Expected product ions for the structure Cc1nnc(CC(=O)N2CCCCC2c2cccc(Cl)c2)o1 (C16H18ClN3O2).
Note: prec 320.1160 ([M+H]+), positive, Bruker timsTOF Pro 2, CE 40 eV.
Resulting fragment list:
• m=99.0563 i=20 "C4H7N2O+"
• m=115.0553 i=15 "C9H7+"
• m=116.0628 i=16 "C9H8+"
• m=125.0161 i=100 "C7H6Cl+"
• m=125.0352 i=46 "C5H5N2O2+"
• m=128.0632 i=8 "C10H8+"
• m=129.0705 i=18 "C10H9+"
• m=143.0863 i=11 "C11H11+"
• m=144.0942 i=27 "C11H12+"
• m=151.0321 i=43 "C9H8Cl+"
• m=179.0635 i=14 "C11H12Cl+"
• m=196.0899 i=9 "C11H15ClN+"
CCS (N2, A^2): 176.3
